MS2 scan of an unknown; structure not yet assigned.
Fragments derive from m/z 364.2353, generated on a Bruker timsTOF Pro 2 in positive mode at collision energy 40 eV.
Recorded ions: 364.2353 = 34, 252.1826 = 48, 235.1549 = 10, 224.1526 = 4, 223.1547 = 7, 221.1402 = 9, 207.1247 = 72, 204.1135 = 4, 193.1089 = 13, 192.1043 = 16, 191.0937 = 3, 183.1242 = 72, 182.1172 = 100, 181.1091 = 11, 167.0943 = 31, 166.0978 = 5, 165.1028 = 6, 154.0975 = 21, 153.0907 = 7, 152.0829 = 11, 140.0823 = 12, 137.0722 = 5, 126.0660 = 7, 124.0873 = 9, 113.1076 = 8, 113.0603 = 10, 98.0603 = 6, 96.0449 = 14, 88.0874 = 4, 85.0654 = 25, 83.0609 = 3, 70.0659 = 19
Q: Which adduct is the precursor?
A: [M+H]+
Q: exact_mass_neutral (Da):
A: 363.2270
Q: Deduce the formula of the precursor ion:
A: C18H30N5O3+
Q: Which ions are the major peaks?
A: 207.1247 C10H15N4O+; 183.1242 C8H15N4O+; 182.1172 C10H16NO2+
Q: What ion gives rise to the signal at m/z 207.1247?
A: C10H15N4O+
Q: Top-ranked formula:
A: C18H29N5O3
Q: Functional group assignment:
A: amide; tertiary amine; aniline nitrogen; pyrrolidine; pyrimidine
Q: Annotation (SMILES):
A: CN(C)c1nc(CN(C)C2CCN(C(=O)C3CCCOC3)C2)cc(=O)[nH]1
